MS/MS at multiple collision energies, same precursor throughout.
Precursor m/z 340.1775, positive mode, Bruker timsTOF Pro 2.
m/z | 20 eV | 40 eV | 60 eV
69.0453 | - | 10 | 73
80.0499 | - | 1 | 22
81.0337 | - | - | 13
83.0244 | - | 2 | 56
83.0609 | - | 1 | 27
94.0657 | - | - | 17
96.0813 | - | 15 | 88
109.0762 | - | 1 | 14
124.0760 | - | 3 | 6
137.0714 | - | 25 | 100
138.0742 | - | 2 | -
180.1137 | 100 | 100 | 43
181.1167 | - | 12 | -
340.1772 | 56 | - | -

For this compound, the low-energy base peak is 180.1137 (C9H14N3O+) and the high-energy base peak is 137.0714 (C7H9N2O+).
{"adduct": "[M+H]+", "fragments": "180.1137 C9H14N3O+, 137.0714 C7H9N2O+, 109.0762 C6H9N2+, 96.0813 C6H10N+, 94.0657 C6H8N+, 83.0609 C4H7N2+, 83.0244 C3H3N2O+, 81.0337 C5H5O+", "formula": "C18H21N5O2", "smiles": "Cc1noc(C2CCN(CCC(=O)Nc3ccccc3C#N)CC2)n1", "name": "N-(2-cyanophenyl)-3-[4-(3-methyl-1,2,4-oxadiazol-5-yl)piperidin-1-yl]propanamide"}
